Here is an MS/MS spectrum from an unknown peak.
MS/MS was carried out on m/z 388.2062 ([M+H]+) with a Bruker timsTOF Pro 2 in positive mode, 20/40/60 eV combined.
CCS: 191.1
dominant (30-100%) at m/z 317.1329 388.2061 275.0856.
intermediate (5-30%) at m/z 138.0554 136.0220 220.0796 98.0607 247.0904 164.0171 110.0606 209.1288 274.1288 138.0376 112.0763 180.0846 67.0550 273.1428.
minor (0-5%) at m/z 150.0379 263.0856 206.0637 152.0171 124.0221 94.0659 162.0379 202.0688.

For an [M+H]+ ion, the uncharged species has mass 388.2062 - 1.0073 = 387.1989 Da.
Neutral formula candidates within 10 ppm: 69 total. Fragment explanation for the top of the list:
C21H29N3O2S +2.3 ppm, 95%
C13H25N9O5 +2.7 ppm, 87%
C20H31ClFNO3 +3.3 ppm, 68%
C11H27F2N9O2S +3.3 ppm, 68%
C18H27F2N3O4 +5.1 ppm, 72%
In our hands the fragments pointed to C21H29N3O2S: +2.3 ppm, RDBE 9.
Product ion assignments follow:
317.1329 C17H21N2O2S+, loss of pyrrolidine (C4H9N)
275.0856 C14H15N2O2S+, loss of C7H15N
247.0904 C13H15N2OS+, loss of C8H15NO
220.0796 C12H14NOS+, loss of C9H16N2O
164.0171 C8H6NOS+, loss of C13H24N2O
138.0554 C7H8NO2+, loss of C14H22N2S
136.0220 C7H6NS+, loss of C14H24N2O2
110.0606 C6H8NO+, loss of C15H22N2OS
98.0607 C5H8NO+, loss of C16H22N2OS
Substructure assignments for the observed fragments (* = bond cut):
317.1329 *C(=O)N1CCC(C(=O)N2CCC(C)Sc3ccccc32)CC1
220.0796 *C(*)C(=O)N1CCC(C)Sc2ccccc21
138.0554 *C(=O)C1CCN(C(*)=O)CC1
98.0607 *C(=O)N1CCCC1
Our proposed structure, CC1CCN(C(=O)C2CCN(C(=O)N3CCCC3)CC2)c2ccccc2S1, matches the formula C21H29N3O2S.
